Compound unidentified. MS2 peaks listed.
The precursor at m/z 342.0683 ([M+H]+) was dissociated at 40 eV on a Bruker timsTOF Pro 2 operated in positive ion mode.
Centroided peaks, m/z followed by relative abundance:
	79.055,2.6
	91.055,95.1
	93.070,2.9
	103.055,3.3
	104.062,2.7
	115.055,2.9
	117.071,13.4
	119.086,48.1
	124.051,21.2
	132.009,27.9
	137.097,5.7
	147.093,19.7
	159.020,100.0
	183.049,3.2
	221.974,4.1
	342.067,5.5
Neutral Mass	341.0601
Precursor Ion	C14H17ClN3O3S+
Fragments	221.974 C5H5ClN3O3S+, 124.051 C5H6N3O+, 119.086 C9H11+, 117.071 C9H9+, 91.055 C7H7+
Formula	C14H16ClN3O3S
Groups	sulfonamide; benzene ring; aryl chloride
Smiles	CCCc1ccc(S(=O)(=O)Nc2cnn(C)c(=O)c2Cl)cc1
Name	N-(5-chloro-1-methyl-6-oxo-1,6-dihydropyridazin-4-yl)-4-propylbenzene-1-sulfonamide
